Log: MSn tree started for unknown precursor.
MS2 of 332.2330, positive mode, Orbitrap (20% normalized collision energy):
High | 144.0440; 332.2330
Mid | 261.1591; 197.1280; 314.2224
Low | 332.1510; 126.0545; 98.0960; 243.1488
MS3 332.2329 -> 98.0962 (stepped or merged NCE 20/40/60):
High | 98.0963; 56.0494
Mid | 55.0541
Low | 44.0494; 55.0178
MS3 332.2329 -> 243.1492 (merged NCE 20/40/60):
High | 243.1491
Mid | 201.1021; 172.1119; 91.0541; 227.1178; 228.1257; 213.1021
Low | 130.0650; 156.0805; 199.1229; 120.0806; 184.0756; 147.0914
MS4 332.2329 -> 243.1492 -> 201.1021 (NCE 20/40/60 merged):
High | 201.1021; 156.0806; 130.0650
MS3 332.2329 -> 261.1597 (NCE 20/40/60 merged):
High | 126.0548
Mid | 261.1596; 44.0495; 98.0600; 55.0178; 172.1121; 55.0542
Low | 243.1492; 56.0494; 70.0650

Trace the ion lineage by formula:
C19H30N3O2+ -(C13H18N2O2)-> C6H12N+
C19H30N3O2+ -(C4H11NO)-> C15H19N2O+ -(C3H6)-> C12H13N2O+
C19H30N3O2+ -(C4H9N)-> C15H21N2O2+
Question: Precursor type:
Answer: [M+H]+
Question: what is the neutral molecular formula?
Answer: C19H29N3O2
Question: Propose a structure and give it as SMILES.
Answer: CC(C)c1ccc(NC(=O)CCC(=O)NCCN2CCCC2)cc1
